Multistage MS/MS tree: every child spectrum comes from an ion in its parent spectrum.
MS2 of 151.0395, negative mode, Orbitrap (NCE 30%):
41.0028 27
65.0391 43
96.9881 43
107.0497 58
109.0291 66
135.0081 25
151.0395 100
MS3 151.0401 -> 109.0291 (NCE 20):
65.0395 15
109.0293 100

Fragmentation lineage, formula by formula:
C8H7O3- -(C2H2O)-> C6H5O2-
- So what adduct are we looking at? [M-H]-
- Deduce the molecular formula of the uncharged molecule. C8H8O3
- Inferred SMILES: O=C(O)C(O)c1ccccc1
- What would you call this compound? mandelic acid
- Organisms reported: Pisolithus tinctorius, Pisolithus arhizus, Prunus zippeliana, Prunus persica and others
